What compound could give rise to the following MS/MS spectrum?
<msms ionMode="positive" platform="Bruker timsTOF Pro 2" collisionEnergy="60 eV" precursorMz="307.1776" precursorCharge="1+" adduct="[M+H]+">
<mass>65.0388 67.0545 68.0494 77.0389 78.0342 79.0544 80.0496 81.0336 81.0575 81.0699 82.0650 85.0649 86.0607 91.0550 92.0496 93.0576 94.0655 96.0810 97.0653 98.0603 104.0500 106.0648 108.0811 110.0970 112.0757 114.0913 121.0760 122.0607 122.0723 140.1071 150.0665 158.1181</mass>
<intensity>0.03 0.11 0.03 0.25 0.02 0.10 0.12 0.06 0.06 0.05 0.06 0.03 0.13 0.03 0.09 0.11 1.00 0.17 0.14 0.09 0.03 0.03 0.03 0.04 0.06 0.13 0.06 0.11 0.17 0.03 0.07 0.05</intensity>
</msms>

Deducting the [M+H]+ adduct from the precursor gives 307.1776 - 1.0073 = 306.1703 Da.
Mass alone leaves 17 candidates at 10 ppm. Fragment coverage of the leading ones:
C15H22N4O3 +3.7 ppm, 100%
C9H23N8O2P +7.1 ppm, 97%
C10H20F2N8O -8.1 ppm, 97%
Formula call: C15H22N4O3 | +3.7 ppm | RDBE 7
My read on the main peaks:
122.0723 C6H8N3+, loss of C9H15NO3
114.0913 C6H12NO+, loss of C9H11N3O2
97.0653 C6H9O+, loss of C9H14N4O2
96.0810 C6H10N+, loss of C9H13N3O3
94.0655 C6H8N+, loss of C9H15N3O3
86.0607 C4H8NO+, loss of C11H15N3O2
77.0389 C6H5+, loss of C9H18N4O3
Identified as O=C(C1CCCc2[nH]nnc21)N1CCOCC1C1CCCO1 (molecular formula C15H22N4O3).
